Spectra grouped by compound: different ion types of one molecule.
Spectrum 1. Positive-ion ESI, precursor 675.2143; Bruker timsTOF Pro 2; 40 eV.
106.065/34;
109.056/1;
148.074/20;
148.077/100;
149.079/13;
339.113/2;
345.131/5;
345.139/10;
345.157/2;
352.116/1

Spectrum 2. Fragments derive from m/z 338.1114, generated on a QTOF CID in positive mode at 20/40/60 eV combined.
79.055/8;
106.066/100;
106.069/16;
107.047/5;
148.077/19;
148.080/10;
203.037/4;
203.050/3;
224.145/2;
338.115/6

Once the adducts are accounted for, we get 337.1035 from 675.2143 as [2M+H]+, 337.1041 from 338.1114 as [M+H]+.
formula	C16H14F3N3O2
fragments	from the [2M+H]+ precursor, 148.074 C9H10NO+; 106.065 C7H8N+
smiles	CC(=O)Nc1ccc(CNC(=O)c2ccc(C(F)(F)F)cn2)cc1
